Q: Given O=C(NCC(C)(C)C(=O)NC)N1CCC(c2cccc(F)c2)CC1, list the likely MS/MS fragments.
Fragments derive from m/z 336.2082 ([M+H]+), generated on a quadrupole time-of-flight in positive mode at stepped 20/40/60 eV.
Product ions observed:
strong (>30%): 109.046 [C7H6F+] 157.098 [C7H13N2O2+] 163.093 [C11H12F+] 180.119 [C11H15FN+] 206.098 [C12H13FNO+] 305.167 [C17H22FN2O2+]
medium (5-30%): 98.061 [C5H8NO+] 135.061 [C9H8F+]
CCS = 188.1
